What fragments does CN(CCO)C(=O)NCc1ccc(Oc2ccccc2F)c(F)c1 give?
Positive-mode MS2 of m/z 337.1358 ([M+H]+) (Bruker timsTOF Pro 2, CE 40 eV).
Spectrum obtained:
76.077;81 [C3H10NO+] 102.056;95 [C4H8NO2+] 170.053;60 171.061;102 191.068;245 [C12H9F2+] 219.062;1000 [C13H9F2O+]
